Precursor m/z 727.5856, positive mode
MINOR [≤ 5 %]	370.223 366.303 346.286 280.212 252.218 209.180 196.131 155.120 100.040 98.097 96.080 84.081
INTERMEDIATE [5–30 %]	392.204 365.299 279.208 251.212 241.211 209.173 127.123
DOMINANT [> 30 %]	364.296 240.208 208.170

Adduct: [2M+H]+
Formula: C21H37N3O2
Fragments: 364.296 C21H38N3O2+, 346.286 C21H36N3O+, 279.208 C16H27N2O2+, 251.212 C15H27N2O+, 240.208 C13H26N3O+, 208.170 C13H22NO+, 127.123 C7H15N2+, 96.080 C6H10N+
Rdbe: 5
Smiles: CC1CN(C(=O)CC2CCCCC2)CC1CNCC(=O)NCC1CCC1
Name: rac-N-(cyclobutylmethyl)-2-({[(3R,4S)-1-(2-cyclohexylacetyl)-4-methylpyrrolidin-3-yl]methyl}amino)acetamide
Instrument: Bruker timsTOF Pro 2
Collision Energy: 60 eV
Ccs: 284.7
